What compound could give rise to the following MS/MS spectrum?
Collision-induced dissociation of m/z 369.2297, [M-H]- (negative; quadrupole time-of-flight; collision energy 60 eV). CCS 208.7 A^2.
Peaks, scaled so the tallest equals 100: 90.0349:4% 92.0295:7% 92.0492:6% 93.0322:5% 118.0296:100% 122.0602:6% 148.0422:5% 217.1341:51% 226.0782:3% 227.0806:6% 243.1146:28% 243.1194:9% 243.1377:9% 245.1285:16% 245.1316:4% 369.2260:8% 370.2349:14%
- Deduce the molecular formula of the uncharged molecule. C21H30N4O2
- Annotation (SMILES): CC1CCCCN1C(=O)c1ccc(NC(=O)N2CC3CCNCC3C2)cc1
